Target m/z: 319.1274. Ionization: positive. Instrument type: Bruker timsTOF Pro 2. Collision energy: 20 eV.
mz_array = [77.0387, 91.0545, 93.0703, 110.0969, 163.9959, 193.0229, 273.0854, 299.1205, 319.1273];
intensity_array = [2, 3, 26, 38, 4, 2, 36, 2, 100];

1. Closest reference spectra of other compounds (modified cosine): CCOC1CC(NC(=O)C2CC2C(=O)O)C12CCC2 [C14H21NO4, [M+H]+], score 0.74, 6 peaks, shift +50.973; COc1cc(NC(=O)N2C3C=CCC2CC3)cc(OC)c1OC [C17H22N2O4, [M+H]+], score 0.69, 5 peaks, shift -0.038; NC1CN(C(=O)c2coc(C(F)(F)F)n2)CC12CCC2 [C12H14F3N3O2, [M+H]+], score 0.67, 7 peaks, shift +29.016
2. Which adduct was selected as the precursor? [M+H]+
3. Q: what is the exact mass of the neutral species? 318.1191
4. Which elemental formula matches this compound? C14H17F3N2O3
5. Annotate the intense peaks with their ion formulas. 273.0854 C12H12F3N2O2+, 163.9959 C5HF3NO2+, 110.0969 C7H12N+, 93.0703 C7H9+, 91.0545 C7H7+
6. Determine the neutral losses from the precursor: C2H6O (ethanol) to 273.0854
7. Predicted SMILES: CCOC1CC2(CCN(C(=O)c3conc3C(F)(F)F)C2)C1
